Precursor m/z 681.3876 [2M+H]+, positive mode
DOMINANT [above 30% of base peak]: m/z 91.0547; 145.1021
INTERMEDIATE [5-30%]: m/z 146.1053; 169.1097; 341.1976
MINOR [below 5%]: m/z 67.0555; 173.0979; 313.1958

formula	C19H24N4O2
smiles	O=C(N1CCC(O)(Cn2ccnn2)C1)C1(Cc2ccccc2)CCC1
instrument	Bruker timsTOF Pro 2
collision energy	60 eV
ccs	245.6
